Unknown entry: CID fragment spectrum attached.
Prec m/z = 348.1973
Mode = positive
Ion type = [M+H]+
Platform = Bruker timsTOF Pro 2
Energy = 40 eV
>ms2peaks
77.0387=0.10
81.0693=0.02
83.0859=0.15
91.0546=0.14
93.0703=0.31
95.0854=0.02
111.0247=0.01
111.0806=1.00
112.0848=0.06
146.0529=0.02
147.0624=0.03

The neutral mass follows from [M+H]+ as 348.1973 - 1.0073 = 347.1900 Da.
Accurate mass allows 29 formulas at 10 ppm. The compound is C20H26FNO3 (+1.0 ppm, 8 rings plus double bonds).
Fragment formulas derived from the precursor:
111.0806 C7H11O+, loss of C13H16FNO2
93.0703 C7H9+, loss of C13H18FNO3
91.0546 C7H7+, loss of C13H20FNO3
83.0859 C6H11+, loss of C14H16FNO3
77.0387 C6H5+, loss of C14H22FNO3; phenyl
Fragment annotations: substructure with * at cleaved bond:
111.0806 *C1(C)CC2CCC1O2
77.0387 *c1cccc(*)c1
The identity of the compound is CC1(C(=O)NCC2(c3cccc(F)c3)CCOCC2)CC2CCC1O2, formula C20H26FNO3.
